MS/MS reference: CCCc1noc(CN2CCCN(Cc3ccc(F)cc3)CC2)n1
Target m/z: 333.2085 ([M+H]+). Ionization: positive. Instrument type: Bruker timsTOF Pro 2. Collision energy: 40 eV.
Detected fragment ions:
109.0453/100.0 [C7H6F+],
221.1457/22.3 [C13H18FN2+],
152.0878/11.7 [C9H11FN+],
164.0877/11.1 [C10H11FN+],
84.0809/10.4 [C5H10N+],
178.1032/9.6 [C11H13FN+],
85.0762/6.5 [C4H9N2+],
98.0967/6.3 [C6H12N+],
166.1031/5.2 [C10H13FN+],
82.0654/4.4 [C5H8N+],
72.0809/4.4 [C4H10N+],
176.0889/4.1 [C11H11FN+],
111.0921/3.9 [C6H11N2+],
99.0934/3.8 [C5H11N2+],
193.1153/3.4 [C11H14FN2+],
150.0716/3.3 [C9H9FN+],
70.0651/3.2 [C4H8N+],
138.0718/3.1 [C8H9FN+],
96.0809/3.0 [C6H10N+],
190.1031/2.1 [C12H13FN+]
CCS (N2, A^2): 178.3
